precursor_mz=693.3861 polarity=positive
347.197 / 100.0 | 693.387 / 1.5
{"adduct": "[2M+H]+", "formula": "C19H26N2O4", "fragments": "347.197 C19H27N2O4+", "rdbe": "8", "instrument": "Bruker timsTOF Pro 2", "collision_energy": "20 eV", "ccs": "254.1"}
